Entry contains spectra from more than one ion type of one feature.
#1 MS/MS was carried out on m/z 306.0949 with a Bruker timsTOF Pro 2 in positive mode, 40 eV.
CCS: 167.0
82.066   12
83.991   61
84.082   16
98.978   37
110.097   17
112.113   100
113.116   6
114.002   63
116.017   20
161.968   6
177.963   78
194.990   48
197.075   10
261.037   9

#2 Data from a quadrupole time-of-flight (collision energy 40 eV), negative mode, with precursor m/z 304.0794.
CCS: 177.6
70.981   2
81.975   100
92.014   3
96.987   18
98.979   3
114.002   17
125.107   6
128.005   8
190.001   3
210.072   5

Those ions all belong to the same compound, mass 305.0876 from 306.0949 as [M+H]+, 305.0867 from 304.0794 as [M-H]-.
Based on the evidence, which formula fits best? C11H19N3O3S2. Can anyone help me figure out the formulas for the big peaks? from the [M+H]+ precursor, 194.990 C4H7N2O3S2+, 177.963 C4H4NO3S2+, 114.002 C4H4NOS+, 112.113 C7H14N+, 83.991 C3H2NS+. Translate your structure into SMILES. COc1cc(S(=O)(=O)NC2CCCC2N(C)C)sn1.
